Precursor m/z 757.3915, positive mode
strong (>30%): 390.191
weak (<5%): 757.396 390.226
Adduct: [2M+Na]+
Formula: C20H25N5O2
Fragments: 390.191 C20H25N5NaO2+
Rdbe: 11
Instrument: Bruker timsTOF Pro 2
Collision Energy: 20 eV
Ccs: 269.1
